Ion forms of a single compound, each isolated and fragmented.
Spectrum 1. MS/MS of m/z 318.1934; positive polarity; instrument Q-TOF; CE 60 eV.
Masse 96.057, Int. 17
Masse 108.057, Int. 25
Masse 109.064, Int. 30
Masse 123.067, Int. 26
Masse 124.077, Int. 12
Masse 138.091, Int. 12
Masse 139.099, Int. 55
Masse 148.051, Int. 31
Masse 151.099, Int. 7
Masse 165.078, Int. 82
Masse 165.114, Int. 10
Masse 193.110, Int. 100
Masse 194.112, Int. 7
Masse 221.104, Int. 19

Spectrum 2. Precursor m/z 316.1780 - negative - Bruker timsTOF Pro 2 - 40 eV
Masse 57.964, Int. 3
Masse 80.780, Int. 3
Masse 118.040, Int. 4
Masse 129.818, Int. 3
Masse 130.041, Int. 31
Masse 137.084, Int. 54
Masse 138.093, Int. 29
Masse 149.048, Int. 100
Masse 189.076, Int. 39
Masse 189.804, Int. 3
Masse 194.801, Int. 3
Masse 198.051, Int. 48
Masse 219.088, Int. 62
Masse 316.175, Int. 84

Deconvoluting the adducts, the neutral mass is 317.1861 from 318.1934 as [M+H]+; 317.1853 from 316.1780 as [M-H]-.
{"formula": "C16H23N5O2", "fragments": "from the [M-H]- precursor, 219.088 C10H11N4O2-; 189.076 C9H9N4O-; 149.048 C6H5N4O-; 137.084 C6H9N4-; 130.041 C7H4N3-", "smiles": "CN(C)c1ncncc1NC(=O)C1CC(=O)N(C2CCCC2)C1"}
